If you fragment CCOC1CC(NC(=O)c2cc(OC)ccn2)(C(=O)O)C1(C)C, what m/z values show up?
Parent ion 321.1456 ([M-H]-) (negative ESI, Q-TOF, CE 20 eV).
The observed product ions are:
-----
94.0664;6.4 C6H8N-
147.0210;3.4 C7H3N2O2-
162.0434;20.2 C8H6N2O2-
177.0674;7.6 C9H9N2O2-
178.0874;4.7 C10H12NO2-
201.0645;2.0
216.0906;17.4 C12H12N2O2-
221.0564;3.7 C10H9N2O4-
231.1131;19.7 C13H15N2O2-
262.1321;5.1 C14H18N2O3-
277.1555;100.0 C15H21N2O3-
321.1449;74.8 C16H21N2O5-
-----
CCS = 186.4
